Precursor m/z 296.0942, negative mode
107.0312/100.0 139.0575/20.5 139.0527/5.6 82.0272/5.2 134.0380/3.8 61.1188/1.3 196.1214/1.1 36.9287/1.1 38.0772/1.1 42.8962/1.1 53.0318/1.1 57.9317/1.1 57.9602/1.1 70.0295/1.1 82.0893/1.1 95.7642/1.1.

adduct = [M-H]-
candidate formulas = C10H12F5N5 (+0.6 ppm), C14H16FNO5 (+0.8 ppm), C7H14ClF2N9 (-4.7 ppm), C11H16N5O3P (+8.1 ppm), C12H15F4NO3 (+9.0 ppm); 34 CHNOPSFCl formulas within 10 ppm
formula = C14H16FNO5
fragments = 139.0575 C8H8FO-; 107.0312 C7H4F-
smiles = COCc1cc(C(=O)N2CCOC(C(=O)O)C2)ccc1F
instrument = Bruker timsTOF Pro 2
collision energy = 60 eV
ccs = 165.2
